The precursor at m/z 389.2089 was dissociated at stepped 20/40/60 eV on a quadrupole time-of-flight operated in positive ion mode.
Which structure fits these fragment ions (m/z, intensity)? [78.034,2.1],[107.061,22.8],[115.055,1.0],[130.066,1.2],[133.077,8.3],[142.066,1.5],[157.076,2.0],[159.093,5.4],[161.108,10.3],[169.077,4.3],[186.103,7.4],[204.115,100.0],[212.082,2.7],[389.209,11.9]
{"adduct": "[M+H]+", "formula": "C22H24N6O", "rdbe": "14", "groups": "urea; benzene ring; pyridine; piperidine; pyrazole", "smiles": "O=C(NC1CCN(c2ccccn2)CC1)N1Cc2cnn(-c3ccccc3)c2C1"}
